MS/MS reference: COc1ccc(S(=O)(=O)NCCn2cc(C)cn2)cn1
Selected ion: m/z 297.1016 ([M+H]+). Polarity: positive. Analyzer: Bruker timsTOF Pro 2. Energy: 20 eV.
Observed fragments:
83.061   3, 108.045   7, 110.061   6, 123.080   12, 156.012   2, 172.007   27, 188.050   22, 215.049   37, 254.060   5, 297.102   100
Collision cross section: 166.1
